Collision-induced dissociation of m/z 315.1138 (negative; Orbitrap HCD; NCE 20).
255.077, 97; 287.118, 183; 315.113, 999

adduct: [M-H]-
neutral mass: 316.1212
formula: C20H16N2O2
groups: amide; ketone; benzene ring; pyridine
smiles: c1(C(=O)NCc2cccnc2)ccccc1C(=O)c1ccccc1
